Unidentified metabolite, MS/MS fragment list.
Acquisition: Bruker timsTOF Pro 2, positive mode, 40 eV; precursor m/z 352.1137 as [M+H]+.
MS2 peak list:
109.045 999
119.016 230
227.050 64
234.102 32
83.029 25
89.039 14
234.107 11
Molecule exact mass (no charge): 351.1053. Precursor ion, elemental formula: C16H19FN3O3S+. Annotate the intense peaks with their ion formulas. 234.102 C15H12N3+; 119.016 C4H7O2S+; 109.045 C7H6F+. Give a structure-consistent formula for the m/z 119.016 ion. C4H7O2S+. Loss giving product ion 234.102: CH7FO3S. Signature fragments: 109.045 = fluorobenzyl. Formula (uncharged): C16H18FN3O3S. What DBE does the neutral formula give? 9. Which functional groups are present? amide; benzene ring; pyrazole; aryl fluoride. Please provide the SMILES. Cc1c(C(=O)NCc2ccc(F)cc2)cnn1C1CCS(=O)(=O)C1.
